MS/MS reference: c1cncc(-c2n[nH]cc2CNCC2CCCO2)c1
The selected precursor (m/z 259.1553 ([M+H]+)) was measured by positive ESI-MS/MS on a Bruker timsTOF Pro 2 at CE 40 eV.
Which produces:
strong (>30%): 158.073 130.066 131.062 118.053 103.055
medium (5-30%): 141.046 85.065 102.092
